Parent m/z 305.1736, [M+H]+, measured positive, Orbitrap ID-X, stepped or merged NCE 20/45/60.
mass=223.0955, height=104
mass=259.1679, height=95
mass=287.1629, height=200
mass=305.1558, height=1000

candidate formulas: C13H25ClN4O2 (-0.9 ppm), C8H22F2N6O4 (-2.4 ppm), C18H24O4 (-3.7 ppm); 10 CHNOPSFCl formulas within 5 ppm
formula: C18H24O4
class: Benzoic acids and derivatives
np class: Shikimates and Phenylpropanoids; Coumarins
smiles: CC=CCCC1Cc2cc(O)c(CCCC)c(O)c2C(=O)O1
name: (R)-7-butyl-6,8-dihydroxy-3-[(3E)-pent-3-en-1-yl]-3,4-dihydroisochromen-1-one
reported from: Crassocephalum crepidioides
